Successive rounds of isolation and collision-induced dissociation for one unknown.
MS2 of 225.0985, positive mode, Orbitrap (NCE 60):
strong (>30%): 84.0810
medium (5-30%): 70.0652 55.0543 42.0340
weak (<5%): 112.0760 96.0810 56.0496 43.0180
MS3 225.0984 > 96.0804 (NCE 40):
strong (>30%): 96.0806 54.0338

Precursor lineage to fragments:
C9H13N4O3+ -(C3H3N3O3)-> C6H10N+
ADDUCT: [M+H]+
FORMULA: C9H12N4O3
SMILES: O=C(O)c1cn(CC(=O)N2CCCC2)nn1
